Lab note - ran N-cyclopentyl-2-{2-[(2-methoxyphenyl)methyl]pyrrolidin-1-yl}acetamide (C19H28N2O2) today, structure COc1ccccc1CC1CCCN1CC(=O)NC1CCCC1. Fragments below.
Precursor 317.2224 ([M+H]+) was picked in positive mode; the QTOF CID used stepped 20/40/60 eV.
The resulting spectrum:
data = [(91.055, 19, "C7H7+"), (93.071, 3, "C7H9+"), (121.066, 22, "C8H9O+"), (135.081, 2, "C9H11O+"), (204.139, 66, "C13H18NO+"), (317.224, 100, "C19H29N2O2+")]
